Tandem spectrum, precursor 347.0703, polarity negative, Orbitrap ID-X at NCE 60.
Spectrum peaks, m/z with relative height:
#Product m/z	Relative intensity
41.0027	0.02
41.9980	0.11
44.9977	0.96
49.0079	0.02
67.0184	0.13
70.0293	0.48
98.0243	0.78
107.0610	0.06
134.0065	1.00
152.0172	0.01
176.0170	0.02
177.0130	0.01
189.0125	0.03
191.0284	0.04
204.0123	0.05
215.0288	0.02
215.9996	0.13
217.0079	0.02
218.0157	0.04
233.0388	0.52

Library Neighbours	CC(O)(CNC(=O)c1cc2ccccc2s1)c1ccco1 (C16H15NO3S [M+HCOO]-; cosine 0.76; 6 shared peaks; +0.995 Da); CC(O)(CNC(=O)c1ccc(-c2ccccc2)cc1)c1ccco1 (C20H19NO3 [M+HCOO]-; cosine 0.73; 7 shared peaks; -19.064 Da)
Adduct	[M+HCOO]-
Candidate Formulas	C15H14N2O3S (-1.4 ppm), C9H13F3N2O6 (-1.6 ppm), C16H15O4P (+4.3 ppm); 31 CHNOPSFCl formulas within 5 ppm
Formula	C15H14N2O3S
Fragments	233.0388 C11H9N2O2S-; 218.0157 C10H6N2O2S-; 204.0123 C10H6NO2S-; 134.0065 C7H4NS-; 98.0243 C4H4NO2-; 70.0293 C3H4NO-; 67.0184 C4H3O-; 41.9980 CNO-
Groups	amide; alcohol; benzene ring; furan; thiazole
Smiles	CC(O)(CNC(=O)c1ccc2ncsc2c1)c1ccco1
